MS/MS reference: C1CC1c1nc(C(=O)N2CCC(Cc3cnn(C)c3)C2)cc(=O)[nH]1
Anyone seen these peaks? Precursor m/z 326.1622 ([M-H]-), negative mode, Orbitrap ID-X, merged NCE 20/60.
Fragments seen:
data = [(41.998,4,"CNO-"),(65.998,5),(66.034,36,"C4H4N-"),(135.056,6,"C7H7N2O-"),(230.093,6,"C12H12N3O2-"),(326.162,100,"C17H20N5O2-")]
